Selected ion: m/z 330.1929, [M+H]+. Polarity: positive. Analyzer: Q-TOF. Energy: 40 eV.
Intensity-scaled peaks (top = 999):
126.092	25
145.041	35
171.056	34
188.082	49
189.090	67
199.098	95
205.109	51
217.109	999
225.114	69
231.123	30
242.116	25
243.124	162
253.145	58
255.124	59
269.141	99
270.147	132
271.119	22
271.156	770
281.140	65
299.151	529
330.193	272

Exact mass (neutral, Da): 329.1852
Precursor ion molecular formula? C17H24N5O2+
Exercise: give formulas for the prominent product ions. 299.151 C16H19N4O2+; 281.140 C16H17N4O+; 271.156 C15H19N4O+; 269.141 C15H17N4O+; 243.124 C13H15N4O+; 225.114 C13H13N4+; 217.109 C11H13N4O+; 199.098 C11H11N4+
What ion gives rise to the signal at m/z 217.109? C11H13N4O+
From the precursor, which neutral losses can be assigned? CH5N (methylamine) to 299.151
Candidate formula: C17H23N5O2
How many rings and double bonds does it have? 9
Detected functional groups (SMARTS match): amide, alcohol, benzene ring, piperidine, pyrimidine
Compound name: 1-{4-[(2-hydroxyethyl)amino]quinazolin-2-yl}-N-methylpiperidine-4-carboxamide
SMILES: CNC(=O)C1CCN(c2nc(NCCO)c3ccccc3n2)CC1
